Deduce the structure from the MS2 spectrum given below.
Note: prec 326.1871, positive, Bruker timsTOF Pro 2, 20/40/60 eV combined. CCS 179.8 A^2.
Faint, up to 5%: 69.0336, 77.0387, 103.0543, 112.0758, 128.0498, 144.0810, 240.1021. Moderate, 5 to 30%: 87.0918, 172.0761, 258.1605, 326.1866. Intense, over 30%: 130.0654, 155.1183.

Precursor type [M+H]+; M(neutral) = 326.1871 - 1.0073 = 325.1798 Da.
Even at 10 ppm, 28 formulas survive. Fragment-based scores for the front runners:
C16H24FN3O3 -1.1 ppm, 91%
C19H23N3O2 +2.4 ppm, 100%
C12H20FN9O +7.2 ppm, 99%
Best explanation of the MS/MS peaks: C19H23N3O2 (+2.4 ppm, RDBE 10).
Observed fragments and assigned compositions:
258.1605 C15H20N3O+, loss of C4H4O
172.0761 C11H10NO+, loss of C8H14N2O
155.1183 C8H15N2O+, loss of C11H9NO
130.0654 C9H8N+, loss of C10H16N2O2; indolylmethyl (quinolinium)
87.0918 C4H11N2+, loss of C15H13NO2
In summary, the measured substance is O=C(CCc1c[nH]c2ccccc12)N1CCN(C(=O)C2CC2)CC1, of composition C19H23N3O2.
